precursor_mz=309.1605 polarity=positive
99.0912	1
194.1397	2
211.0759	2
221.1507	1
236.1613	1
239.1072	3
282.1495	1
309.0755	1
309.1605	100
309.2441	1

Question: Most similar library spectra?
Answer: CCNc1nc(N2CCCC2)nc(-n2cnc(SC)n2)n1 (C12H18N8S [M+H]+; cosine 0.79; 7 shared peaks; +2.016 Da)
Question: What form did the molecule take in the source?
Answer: [M+H]+
Question: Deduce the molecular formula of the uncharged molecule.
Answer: C12H20N8S
Question: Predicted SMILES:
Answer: CCN(CC)c1nc(NCC)nc(-n2cnc(SC)n2)n1
Question: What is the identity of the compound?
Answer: N2,N2,N4-TRIETHYL-6-[3-(METHYLSULFANYL)-1H-1,2,4-TRIAZOL-1-YL]-1,3,5-TRIAZINE-2,4-DIAMINE
Question: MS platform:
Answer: Orbitrap ID-X
Question: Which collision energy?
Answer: NCE 20%
